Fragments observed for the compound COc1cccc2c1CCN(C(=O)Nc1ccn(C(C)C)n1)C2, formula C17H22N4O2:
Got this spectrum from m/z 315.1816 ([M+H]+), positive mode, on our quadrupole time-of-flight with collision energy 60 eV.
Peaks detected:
mz  INTENSITY
77.0388  18
79.0539  23
82.0400  26
91.0546  26
103.0549  18
105.0703  71
110.0353  100
115.0548  14
117.0575  31
132.0813  14
135.0807  35
147.0681  11
Ion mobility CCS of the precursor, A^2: 181.0
